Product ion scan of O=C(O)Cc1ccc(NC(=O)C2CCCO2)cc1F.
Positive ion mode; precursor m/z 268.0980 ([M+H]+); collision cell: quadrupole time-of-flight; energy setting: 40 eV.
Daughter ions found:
[71.0502:100] C4H7O+
[77.0401:6]
[97.0453:8] C6H6F+
[104.0501:10]
[107.0300:11] C7H4F+
[124.0565:25] C7H7FN+
[126.0357:32]
[180.0467:10] C9H7FNO2+
